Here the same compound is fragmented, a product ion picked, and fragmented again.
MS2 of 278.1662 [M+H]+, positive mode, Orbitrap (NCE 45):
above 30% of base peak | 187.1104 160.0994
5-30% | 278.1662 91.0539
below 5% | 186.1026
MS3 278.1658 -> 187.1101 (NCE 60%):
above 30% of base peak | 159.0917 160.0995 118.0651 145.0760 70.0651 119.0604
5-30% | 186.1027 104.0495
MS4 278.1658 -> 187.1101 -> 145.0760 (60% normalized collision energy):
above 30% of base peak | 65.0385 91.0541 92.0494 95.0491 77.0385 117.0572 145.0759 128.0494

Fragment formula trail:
C18H20N3+ -(C7H7)-> C11H13N3+ -(C2H4N)-> C9H9N2+
Question: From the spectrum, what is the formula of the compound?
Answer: C18H19N3
Question: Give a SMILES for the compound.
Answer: Cc1nc(-c2cccc(NCc3ccccc3)c2)[nH]c1C
